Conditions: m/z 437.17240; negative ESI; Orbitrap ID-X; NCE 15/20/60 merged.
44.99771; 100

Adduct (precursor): [M+HCOO]-. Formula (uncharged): C23H24N2O4. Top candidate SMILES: NC(=O)c1cccc(C(=O)N2Cc3cc4c(cc3C3(CCCC3)C2)OCCO4)c1.
